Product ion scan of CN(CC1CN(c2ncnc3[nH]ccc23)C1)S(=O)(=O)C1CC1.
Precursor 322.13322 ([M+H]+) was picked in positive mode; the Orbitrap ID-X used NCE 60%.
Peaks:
mz 173.08223 intens 100 (C9H9N4+)
mz 159.06649 intens 76 (C8H7N4+)
mz 147.06643 intens 38 (C7H7N4+)
mz 174.09008 intens 12 (C9H10N4+)
mz 158.07119 intens 11 (C9H8N3+)
mz 146.07119 intens 4 (C8H8N3+)
mz 118.03994 intens 4 (C6H4N3+)
mz 70.06490 intens 3 (C4H8N+)
